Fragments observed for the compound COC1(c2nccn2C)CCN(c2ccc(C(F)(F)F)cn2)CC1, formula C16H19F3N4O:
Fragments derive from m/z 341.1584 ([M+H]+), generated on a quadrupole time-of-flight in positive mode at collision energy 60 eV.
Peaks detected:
peakList <- data.frame(mz = c(95.061, 119.061, 120.069, 133.076, 135.092, 146.022, 175.048, 227.080),
  intensity = c(10, 21, 69, 15, 100, 32, 54, 11))
CCS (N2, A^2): 172.0
